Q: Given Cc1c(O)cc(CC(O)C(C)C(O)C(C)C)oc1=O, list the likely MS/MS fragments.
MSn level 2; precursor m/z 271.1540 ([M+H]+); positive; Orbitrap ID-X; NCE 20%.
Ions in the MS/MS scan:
43.0180	3
85.1012	30
95.0856	34
109.1013	2
113.0962	100
125.0235	10
137.0964	3
141.0549	78
151.1120	4
153.0549	10
165.0914	3
169.0500	13
179.0707	10
179.1072	9
181.0864	3
189.1278	4
197.1176	7
217.1230	5
235.1334	45
253.1438	19
